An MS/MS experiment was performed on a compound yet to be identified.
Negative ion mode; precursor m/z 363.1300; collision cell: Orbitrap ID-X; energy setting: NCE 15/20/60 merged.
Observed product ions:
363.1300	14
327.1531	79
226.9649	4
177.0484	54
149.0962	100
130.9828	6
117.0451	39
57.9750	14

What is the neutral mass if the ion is [M+Cl]-? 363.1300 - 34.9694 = 328.1606 Da.
Formula: C19H24N2OS, -1.0 ppm, RDBE 9 (one of 19 candidates at 5 ppm).
Fragment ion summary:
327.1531 C19H23N2OS-, loss of hydrogen chloride (ClH)
149.0962 C10H13O-, loss of C9H11ClN2S
57.9750 CNS-, loss of C18H24ClNO
Bond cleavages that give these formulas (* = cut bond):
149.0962 *Oc1ccc(C(C)(C)C)cc1
It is 1-[2-(4-tert-butylphenoxy)ethyl]-3-phenylthiourea, C19H24N2OS; SMILES string CC(C)(C)c1ccc(OCCNC(=S)Nc2ccccc2)cc1.
